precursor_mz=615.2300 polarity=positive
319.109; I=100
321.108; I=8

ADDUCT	[2M+Na]+
FORMULA	C14H20N2O3S
INSTRUMENT	Bruker timsTOF Pro 2
COLLISION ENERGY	40 eV
CCS	251.2
